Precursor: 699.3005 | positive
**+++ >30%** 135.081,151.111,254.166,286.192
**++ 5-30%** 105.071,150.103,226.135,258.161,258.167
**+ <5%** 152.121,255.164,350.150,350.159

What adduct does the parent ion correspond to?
[2M+H]+
Which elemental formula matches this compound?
C17H23N3O3S
Count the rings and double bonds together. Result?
8
Give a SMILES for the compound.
COc1ccc(C)cc1CS(=O)(=O)Cc1nnc(C2CCC2)n1C
Instrument:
Bruker timsTOF Pro 2
Energy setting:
60 eV
Collision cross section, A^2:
263.9
